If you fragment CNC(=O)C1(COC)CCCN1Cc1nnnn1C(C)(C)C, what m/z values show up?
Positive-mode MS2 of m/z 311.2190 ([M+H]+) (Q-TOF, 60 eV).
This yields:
Masse 80.0502, Int. 3
Masse 82.0660, Int. 45
Masse 84.0819, Int. 2
Masse 85.0655, Int. 8
Masse 86.0605, Int. 4
Masse 108.0818, Int. 6
Masse 114.0919, Int. 100
Masse 126.0919, Int. 5
